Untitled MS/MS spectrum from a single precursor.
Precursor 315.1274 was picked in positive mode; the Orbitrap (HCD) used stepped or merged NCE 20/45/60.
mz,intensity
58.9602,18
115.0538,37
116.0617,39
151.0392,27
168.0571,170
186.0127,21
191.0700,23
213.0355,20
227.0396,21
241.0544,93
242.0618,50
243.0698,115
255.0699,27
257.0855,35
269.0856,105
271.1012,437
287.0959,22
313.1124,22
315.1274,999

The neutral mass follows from [M+H]+ as 315.1274 - 1.0073 = 314.1201 Da.
Formula: C16H18N4OS, 0.0 ppm, RDBE 10 (one of 23 candidates at 5 ppm).
With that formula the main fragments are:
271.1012 C14H15N4S+, loss of C2H4O
269.0856 C14H13N4S+, loss of C2H6O
257.0855 C13H13N4S+, loss of C3H6O
243.0698 C12H11N4S+, loss of C4H8O
241.0544 C12H9N4S+, loss of C4H10O
For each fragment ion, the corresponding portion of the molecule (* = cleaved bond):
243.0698 *N(*)c1nc2sc(C#N)c(N)c2c2c1CCCC2
241.0544 *N(*)c1nc2sc(C#N)c(N)c2c2c1CCCC2
Output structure c1(N)c(C#N)sc2nc(N3CCOCC3)c3c(c12)CCCC3, formula C16H18N4OS.
